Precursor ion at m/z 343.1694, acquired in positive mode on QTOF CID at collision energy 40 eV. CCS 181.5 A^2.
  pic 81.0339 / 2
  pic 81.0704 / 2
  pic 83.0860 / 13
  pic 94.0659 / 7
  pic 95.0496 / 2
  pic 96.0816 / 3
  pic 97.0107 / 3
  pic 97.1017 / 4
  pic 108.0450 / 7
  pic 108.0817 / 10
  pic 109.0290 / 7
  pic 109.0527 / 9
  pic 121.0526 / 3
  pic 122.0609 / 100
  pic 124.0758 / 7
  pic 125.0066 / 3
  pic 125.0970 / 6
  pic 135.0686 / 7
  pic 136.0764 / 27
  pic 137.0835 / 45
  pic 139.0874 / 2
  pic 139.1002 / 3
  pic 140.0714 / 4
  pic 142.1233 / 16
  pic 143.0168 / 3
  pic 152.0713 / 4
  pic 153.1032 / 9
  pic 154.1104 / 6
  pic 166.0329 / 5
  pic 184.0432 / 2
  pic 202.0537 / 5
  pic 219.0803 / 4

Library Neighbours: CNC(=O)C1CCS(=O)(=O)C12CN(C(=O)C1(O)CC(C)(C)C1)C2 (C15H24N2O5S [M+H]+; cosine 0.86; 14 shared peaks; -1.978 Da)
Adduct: [M+H]+
Candidate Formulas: C16H26N2O4S (+2.3 ppm), C15H31ClO4S (-3.0 ppm), C12H26N2O9 (-5.0 ppm), C9H20F6N6O (+5.4 ppm), C17H27O5P (+7.3 ppm); 56 CHNOPSFCl formulas within 10 ppm
Formula: C16H26N2O4S
Fragments: 137.0835 C8H11NO+, 136.0764 C8H10NO+, 122.0609 C7H8NO+
Smiles: CNC(=O)C1CCS(=O)(=O)C12CN(C(=O)CC(C)(C)C1CC1)C2
